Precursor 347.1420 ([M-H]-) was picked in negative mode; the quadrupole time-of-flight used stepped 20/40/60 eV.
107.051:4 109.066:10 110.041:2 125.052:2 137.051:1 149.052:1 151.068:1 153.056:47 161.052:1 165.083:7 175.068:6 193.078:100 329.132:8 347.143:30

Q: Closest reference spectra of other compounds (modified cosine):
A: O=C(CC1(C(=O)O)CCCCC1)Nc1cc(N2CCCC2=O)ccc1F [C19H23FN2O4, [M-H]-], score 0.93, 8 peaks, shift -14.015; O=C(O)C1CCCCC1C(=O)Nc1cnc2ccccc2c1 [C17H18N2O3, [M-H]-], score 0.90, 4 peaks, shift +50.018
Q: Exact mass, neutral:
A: 348.1485
Q: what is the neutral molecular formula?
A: C18H21FN2O4
Q: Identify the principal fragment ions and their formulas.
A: 193.078 C10H10FN2O-; 153.056 C8H9O3-; 109.066 C7H9O-
Q: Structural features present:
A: carboxylic acid, amide, lactam, benzene ring, aryl fluoride
Q: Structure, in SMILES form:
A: O=C(CC1(C(=O)O)CCCC1)Nc1cc(N2CCCC2=O)ccc1F
